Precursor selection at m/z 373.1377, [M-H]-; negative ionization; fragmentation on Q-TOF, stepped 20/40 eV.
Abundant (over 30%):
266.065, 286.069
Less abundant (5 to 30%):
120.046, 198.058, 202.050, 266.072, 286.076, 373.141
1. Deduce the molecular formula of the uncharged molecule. C17H21F3N2O4
2. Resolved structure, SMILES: O=C(CCC(=O)N1CCOCC1)NCc1cccc(OCC(F)(F)F)c1
3. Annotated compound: 4-(morpholin-4-yl)-4-oxo-N-{[3-(2,2,2-trifluoroethoxy)phenyl]methyl}butanamide
